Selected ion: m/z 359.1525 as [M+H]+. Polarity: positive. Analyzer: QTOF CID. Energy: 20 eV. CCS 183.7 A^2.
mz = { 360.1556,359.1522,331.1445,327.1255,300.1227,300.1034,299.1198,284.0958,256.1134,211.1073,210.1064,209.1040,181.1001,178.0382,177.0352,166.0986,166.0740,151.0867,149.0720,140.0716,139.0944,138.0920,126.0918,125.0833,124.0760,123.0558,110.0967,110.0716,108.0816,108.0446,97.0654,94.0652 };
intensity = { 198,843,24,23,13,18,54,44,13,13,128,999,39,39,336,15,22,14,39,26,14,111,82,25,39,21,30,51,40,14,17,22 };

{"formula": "C18H19FN4O3", "smiles": "COC1CN(C(=O)c2oc3ccc(F)cc3c2C)CC1c1cn(C)nn1", "name": "4-[(3S,4S)-1-(5-fluoro-3-methyl-1-benzofuran-2-carbonyl)-4-methoxypyrrolidin-3-yl]-1-methyl-1H-1,2,3-triazole"}
